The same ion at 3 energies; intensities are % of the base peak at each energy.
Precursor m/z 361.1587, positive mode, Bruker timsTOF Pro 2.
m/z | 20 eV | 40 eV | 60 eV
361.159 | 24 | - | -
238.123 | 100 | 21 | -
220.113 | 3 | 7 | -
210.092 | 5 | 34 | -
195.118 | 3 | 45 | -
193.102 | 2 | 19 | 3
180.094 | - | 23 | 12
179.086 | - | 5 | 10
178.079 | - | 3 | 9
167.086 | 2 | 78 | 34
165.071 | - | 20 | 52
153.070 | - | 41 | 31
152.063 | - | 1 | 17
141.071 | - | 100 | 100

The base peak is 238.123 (C16H16NO+) when the collision energy is low and 141.071 (C11H9+) when it is high.
- Identify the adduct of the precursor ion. [M+H]+
- Note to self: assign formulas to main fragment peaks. 238.123 C16H16NO+; 210.092 C14H12NO+; 195.118 C15H15+; 193.102 C15H13+; 180.094 C14H12+; 179.086 C14H11+; 167.086 C13H11+; 165.071 C13H9+
- So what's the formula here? C19H24N2O3S
- Structure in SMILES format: CS(=O)(=O)CCNC(=O)N1CCC(c2cccc3ccccc23)CC1
